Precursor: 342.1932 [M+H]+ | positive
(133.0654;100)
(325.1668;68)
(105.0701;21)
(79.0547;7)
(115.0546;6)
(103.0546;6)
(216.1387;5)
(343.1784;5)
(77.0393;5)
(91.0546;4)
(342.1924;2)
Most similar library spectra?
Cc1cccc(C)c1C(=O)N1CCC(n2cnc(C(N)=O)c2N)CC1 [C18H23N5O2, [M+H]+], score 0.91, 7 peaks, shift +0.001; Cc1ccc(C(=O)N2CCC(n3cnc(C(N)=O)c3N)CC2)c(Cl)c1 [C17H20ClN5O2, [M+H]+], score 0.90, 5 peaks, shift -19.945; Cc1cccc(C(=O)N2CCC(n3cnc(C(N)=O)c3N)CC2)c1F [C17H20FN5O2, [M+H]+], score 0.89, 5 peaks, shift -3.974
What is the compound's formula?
C18H23N5O2
RDBE:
10
Annotated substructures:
amide, benzene ring, piperidine, imidazole
Structure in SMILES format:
CCc1ccccc1C(=O)N1CCC(n2cnc(C(N)=O)c2N)CC1
Instrument:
Bruker timsTOF Pro 2
Which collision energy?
stepped 20/40/60 eV
Collision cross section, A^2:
191.3
